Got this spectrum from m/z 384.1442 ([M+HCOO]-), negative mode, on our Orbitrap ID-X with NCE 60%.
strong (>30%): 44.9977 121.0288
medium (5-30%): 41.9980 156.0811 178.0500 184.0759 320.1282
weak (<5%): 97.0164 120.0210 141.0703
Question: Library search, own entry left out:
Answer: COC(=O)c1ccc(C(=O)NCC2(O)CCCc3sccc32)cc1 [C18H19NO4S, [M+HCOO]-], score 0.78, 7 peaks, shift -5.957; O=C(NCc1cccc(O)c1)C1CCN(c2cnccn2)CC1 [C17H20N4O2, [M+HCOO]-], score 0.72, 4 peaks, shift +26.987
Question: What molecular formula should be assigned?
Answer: C20H21NO4
Question: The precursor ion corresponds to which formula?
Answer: C21H22NO6-
Question: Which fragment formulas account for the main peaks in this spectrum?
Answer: 184.0759 C12H10NO-; 156.0811 C11H10N-; 121.0288 C7H5O2-; 44.9977 CHO2-; 41.9980 CNO-
Question: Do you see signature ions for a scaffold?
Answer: 41.9980 = cyanate
Question: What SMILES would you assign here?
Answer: C1c2ccccc2CCC1(O)CNC(=O)c1ccc(C(=O)OC)cc1
